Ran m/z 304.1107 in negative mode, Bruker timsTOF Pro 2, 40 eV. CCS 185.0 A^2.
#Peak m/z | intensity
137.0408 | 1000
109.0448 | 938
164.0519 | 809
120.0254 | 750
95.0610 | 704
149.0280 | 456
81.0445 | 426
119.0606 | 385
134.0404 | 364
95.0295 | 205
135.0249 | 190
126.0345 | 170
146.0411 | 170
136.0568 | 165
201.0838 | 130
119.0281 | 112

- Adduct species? [M-H]-
- Predicted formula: C15H16FN3O3
- functional_groups: carboxylic acid; amide; benzene ring; pyrazole; aryl fluoride
- Annotation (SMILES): c1cc(F)ccc1CN(CC(=O)O)C(=O)c1cc(C)nn1C
- Molecule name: 2-[1-(1,3-dimethyl-1H-pyrazol-5-yl)-N-[(4-fluorophenyl)methyl]formamido]acetic acid
